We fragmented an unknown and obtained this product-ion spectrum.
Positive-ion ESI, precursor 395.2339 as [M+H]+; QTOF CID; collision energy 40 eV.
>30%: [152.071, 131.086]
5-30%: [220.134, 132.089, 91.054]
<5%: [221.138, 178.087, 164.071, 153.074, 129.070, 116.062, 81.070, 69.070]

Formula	C24H30N2O3
Smiles	CC(C)CC(C(=O)NC1CCCc2ccccc21)N1C(=O)C2CC=CCC2C1=O
